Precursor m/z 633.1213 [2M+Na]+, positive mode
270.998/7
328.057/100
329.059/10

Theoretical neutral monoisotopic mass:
305.0657
Formula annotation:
C14H15N3OS2
Functional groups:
amide, thioether, thiophene, pyrimidine
Best-matching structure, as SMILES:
C(=O)(CSc1ncnc2sc3c(c12)CCC3)N1CCC1
Which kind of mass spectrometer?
Bruker timsTOF Pro 2
Collision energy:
60 eV
CCS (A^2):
230.3
